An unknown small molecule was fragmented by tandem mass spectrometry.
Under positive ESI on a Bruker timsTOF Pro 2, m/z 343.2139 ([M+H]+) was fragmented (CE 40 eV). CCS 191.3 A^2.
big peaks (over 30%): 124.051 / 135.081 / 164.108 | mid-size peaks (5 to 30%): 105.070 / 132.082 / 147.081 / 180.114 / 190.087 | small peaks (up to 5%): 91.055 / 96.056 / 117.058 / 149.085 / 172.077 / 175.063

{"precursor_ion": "C19H27N4O2+", "formula": "C19H26N4O2", "groups": "methoxy, urea, benzene ring, pyrazole", "name": "N-[1-(butan-2-yl)-5-methyl-1H-pyrazol-3-yl]-5-methoxy-1,2,3,4-tetrahydroisoquinoline-2-carboxamide", "smiles": "CCC(C)n1nc(NC(=O)N2CCc3c(cccc3OC)C2)cc1C"}
